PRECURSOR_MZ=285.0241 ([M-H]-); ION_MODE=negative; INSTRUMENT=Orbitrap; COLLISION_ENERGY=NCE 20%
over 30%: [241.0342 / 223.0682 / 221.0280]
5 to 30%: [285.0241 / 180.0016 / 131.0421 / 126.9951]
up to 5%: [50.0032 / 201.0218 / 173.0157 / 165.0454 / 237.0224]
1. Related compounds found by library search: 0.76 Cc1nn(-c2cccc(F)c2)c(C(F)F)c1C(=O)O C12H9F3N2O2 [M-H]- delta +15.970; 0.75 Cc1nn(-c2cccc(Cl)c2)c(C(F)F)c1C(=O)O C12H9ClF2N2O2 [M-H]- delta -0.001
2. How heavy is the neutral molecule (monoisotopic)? 286.0321
3. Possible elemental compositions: C10H5F3N4O3 (0.0 ppm), C16H6N4S (+0.2 ppm), C12H9ClF2N2O2 (-2.4 ppm), C9H12F2O6S (-3.1 ppm); 26 CHNOPSFCl formulas within 5 ppm
4. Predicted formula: C12H9ClF2N2O2
5. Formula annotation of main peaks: 241.0342 C11H8ClF2N2-; 221.0280 C11H7ClFN2-; 131.0421 C5H5F2N2-
6. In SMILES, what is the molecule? Cc1nn(-c2ccccc2Cl)c(C(F)F)c1C(=O)O
